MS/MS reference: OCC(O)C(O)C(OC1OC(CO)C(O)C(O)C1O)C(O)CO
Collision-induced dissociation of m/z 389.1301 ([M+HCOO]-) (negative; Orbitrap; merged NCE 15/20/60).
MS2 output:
59.0134 50 C2H3O2-
71.0134 18 C3H3O2-
85.0290 4 C4H5O2-
89.0241 10 C3H5O3-
101.0241 6 C4H5O3-
113.0242 4 C5H5O3-
119.0348 5 C4H7O4-
143.0347 3 C6H7O4-
161.0452 4 C6H9O5-
179.0557 18 C6H11O6-
343.1234 100 C12H23O11-
